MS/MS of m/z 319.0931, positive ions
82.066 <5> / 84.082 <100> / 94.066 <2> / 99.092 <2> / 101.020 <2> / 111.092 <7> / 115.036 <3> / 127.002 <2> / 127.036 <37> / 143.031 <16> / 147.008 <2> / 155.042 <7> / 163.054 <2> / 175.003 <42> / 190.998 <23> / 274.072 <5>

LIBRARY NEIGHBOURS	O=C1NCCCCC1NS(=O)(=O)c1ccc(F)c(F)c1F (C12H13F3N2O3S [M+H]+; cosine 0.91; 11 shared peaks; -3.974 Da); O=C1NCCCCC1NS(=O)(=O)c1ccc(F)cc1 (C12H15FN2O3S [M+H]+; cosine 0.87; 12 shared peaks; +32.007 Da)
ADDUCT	[M+H]+
NEUTRAL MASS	318.0850
CANDIDATE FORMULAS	C15H20ClFO2S (+0.5 ppm), C15H14N2O6 (+2.0 ppm), C13H16F2N2O3S (+2.7 ppm); 72 CHNOPSFCl formulas within 10 ppm
FORMULA	C13H16F2N2O3S
GROUPS	lactam; sulfonamide; benzene ring; aryl fluoride
SMILES	Cc1cc(F)c(S(=O)(=O)NC2CCCCNC2=O)cc1F
INSTRUMENT	Bruker timsTOF Pro 2
COLLISION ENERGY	40 eV
CCS	168.2
